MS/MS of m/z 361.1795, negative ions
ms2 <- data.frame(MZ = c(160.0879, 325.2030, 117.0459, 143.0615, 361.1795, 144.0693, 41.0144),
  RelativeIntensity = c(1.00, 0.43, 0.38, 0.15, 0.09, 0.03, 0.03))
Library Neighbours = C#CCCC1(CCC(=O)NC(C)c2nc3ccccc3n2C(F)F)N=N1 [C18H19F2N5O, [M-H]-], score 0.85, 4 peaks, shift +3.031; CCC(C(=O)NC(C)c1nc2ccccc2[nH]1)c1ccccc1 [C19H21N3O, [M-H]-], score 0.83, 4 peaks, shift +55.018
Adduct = [M+Cl]-
Formula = C19H26N4O
Fragments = 325.2030 C19H25N4O-, 160.0879 C9H10N3-, 144.0693 C9H8N2-, 143.0615 C9H7N2-, 117.0459 C7H5N2-
Neutral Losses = ClH (hydrogen chloride) to 325.2030
Smiles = c1cccc2[nH]c(C(C)NC(=O)NC3CCC4CCCC4C3)nc12
Instrument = Orbitrap ID-X, MSn scans merged into one pseudo-MS2
Collision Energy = merged NCE 15/20/40/60
